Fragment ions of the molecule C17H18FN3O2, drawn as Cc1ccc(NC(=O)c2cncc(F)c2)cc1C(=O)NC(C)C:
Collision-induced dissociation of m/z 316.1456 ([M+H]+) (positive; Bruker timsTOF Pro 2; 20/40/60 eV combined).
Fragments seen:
76.0186 | 3% / 77.0391 | 3% / 79.0547 | 3% / 96.0248 | 29% / 107.0494 | 3% / 124.0196 | 33% / 229.0775 | 10% / 231.0930 | 3% / 257.0732 | 100% / 316.1460 | 2%
CCS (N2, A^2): 180.7
